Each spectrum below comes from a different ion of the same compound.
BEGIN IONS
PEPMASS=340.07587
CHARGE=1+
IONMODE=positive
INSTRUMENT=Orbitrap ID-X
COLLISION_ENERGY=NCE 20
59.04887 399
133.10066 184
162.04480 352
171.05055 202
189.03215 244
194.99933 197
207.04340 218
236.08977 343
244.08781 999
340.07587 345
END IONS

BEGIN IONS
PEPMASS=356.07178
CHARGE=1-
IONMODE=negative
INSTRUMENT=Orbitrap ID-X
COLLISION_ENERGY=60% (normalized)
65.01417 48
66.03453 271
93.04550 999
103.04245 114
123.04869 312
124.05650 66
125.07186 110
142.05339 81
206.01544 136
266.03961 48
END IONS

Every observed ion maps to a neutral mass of 357.0792 from 340.07587 as [M+H-H2O]+; 357.0791 from 356.07178 as [M-H]-.
FORMULA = C14H16FN3O5S
FRAGMENTS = from the [M-H]- precursor, 125.07186 C6H9N2O-; 124.05650 C7H7FN-; 103.04245 C7H5N-; 93.04550 C5H5N2-; 66.03453 C4H4N-
SMILES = c1cc(F)c(NS(=O)(=O)c2cnn(CCOC)c2)c(C(=O)O)c1C
NAME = 3-fluoro-2-[1-(2-methoxyethyl)-1H-pyrazole-4-sulfonamido]-6-methylbenzoic acid
